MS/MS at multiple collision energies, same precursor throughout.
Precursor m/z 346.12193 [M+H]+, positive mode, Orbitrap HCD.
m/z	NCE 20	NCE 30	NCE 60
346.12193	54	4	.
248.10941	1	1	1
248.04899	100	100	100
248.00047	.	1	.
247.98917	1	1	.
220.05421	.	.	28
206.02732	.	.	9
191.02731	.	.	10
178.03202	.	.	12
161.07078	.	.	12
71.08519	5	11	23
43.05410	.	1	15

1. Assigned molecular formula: C17H19N3O3S
2. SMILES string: CCC(CC)C(=O)Nc1nc(-c2ccc3c(c2)NC(=O)CO3)cs1
